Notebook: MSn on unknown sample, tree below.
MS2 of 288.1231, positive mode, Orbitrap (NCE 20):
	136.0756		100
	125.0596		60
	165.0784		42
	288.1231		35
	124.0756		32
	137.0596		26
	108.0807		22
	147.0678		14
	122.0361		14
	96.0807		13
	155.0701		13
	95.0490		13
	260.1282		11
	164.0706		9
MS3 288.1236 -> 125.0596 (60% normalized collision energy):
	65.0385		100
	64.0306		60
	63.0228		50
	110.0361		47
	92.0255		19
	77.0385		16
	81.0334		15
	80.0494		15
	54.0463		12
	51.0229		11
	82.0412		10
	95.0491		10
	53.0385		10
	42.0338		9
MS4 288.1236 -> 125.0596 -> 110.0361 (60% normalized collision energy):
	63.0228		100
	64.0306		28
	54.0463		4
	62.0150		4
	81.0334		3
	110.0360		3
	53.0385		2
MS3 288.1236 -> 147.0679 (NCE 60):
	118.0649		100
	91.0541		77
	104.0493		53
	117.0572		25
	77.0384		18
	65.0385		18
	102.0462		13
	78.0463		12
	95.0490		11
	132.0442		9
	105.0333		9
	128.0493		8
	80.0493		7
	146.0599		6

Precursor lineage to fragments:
C16H18NO4+ -(C9H9NO2)-> C7H9O2+ -(CH3)-> C6H6O2+
C16H18NO4+ -(C7H9O3)-> C9H9NO+
ADDUCT: [M+H-H2O]+
FORMULA: C16H19NO5
SMILES: c1cccc(OCC(=O)NCC(C)(O)c2ccco2)c1OC
